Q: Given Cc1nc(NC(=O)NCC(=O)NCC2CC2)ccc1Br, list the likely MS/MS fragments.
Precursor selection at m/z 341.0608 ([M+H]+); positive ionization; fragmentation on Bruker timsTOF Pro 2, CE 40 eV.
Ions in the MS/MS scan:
# MINOR
75.054 [C2H7N2O+],83.048 [C5H7O+],84.081 [C5H10N+],100.074,142.948
# INTERMEDIATE
72.081 [C4H10N+],129.103 [C6H13N2O+],169.963
# DOMINANT
212.966 [C7H6BrN2O+]
CCS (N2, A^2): 174.2
